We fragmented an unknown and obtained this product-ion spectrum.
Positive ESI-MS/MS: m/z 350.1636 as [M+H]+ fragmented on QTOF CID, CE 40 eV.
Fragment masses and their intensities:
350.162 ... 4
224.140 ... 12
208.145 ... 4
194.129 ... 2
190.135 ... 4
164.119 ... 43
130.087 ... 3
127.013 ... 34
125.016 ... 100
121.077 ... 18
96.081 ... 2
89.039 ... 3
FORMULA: C18H24ClN3O2
SMILES: OC(COCc1ccc(Cl)cc1)CN1CCC(c2ccn[nH]2)CC1
